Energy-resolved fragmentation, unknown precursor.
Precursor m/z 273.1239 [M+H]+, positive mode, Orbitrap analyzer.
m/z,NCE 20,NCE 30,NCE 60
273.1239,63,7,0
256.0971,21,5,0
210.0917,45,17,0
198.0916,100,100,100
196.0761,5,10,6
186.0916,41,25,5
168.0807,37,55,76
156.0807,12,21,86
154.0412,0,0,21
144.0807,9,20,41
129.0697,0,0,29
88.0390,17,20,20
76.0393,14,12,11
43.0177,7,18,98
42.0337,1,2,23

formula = C15H16N2O3
smiles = CC(=O)c1ccc2cc(NCC(N)C(=O)O)ccc2c1
name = L-ANAP
